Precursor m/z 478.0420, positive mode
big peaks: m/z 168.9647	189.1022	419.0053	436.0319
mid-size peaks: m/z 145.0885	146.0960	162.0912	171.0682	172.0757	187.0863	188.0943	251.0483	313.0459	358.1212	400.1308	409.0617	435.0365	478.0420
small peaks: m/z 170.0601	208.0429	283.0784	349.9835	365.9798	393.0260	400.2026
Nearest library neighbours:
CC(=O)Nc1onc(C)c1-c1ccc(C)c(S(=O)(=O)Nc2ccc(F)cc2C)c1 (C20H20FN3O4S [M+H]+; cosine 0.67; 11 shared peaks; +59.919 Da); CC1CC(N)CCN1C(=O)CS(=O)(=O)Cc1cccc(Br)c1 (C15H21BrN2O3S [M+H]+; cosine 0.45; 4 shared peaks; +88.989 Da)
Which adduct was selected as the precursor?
[M+H]+
What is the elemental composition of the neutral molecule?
C20H20BrN3O4S
Which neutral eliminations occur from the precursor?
C2H2O (ketene) to 436.0319
Name:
N-[4-(3-{[(4-BROMOPHENYL)METHYL]SULFAMOYL}-4-METHYLPHENYL)-3-METHYL-1,2-OXAZOL-5-YL]ACETAMIDE
Can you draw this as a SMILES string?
CC(=O)Nc1onc(C)c1-c1ccc(C)c(S(=O)(=O)NCc2ccc(Br)cc2)c1
Which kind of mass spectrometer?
Orbitrap ID-X
Which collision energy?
NCE 20%
